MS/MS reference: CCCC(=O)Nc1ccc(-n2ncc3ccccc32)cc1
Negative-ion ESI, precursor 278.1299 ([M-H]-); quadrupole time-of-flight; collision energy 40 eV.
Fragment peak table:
S (over 30%) | 102.0349 [C7H4N-]; 208.0880 [C13H10N3-]
M (5 to 30%) | 105.0453; 234.0667 [C14H8N3O-]; 278.1299 [C17H16N3O-]
W (up to 5%) | 104.0369; 116.0387 [C7H4N2-]; 133.0425; 207.0781; 248.0820 [C15H10N3O-]
Collision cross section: 174.4
